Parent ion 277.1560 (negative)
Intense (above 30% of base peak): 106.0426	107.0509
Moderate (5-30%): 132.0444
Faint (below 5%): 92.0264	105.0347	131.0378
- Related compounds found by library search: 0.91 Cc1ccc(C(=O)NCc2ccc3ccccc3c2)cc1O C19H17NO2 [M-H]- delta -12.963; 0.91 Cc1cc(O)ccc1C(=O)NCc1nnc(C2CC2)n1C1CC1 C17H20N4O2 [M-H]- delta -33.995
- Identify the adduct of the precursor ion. [M-H]-
- Formula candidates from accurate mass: C15H22N2O3 (+0.8 ppm), C14H27ClO3 (-5.7 ppm), C8H19FN8O2 (+6.4 ppm), C15H25ClF2 (+7.2 ppm), C15H22F4 (-8.9 ppm); 13 CHNOPSFCl formulas within 10 ppm
- Best-fit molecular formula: C15H22N2O3
- Structure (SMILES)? Cc1cccc(C(=O)NCCCN2CCOCC2)c1O
- What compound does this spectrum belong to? 2-hydroxy-3-methyl-N-[3-(morpholin-4-yl)propyl]benzamide
- Instrument: Bruker timsTOF Pro 2
- Collision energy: 60 eV
- CCS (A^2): 170.0
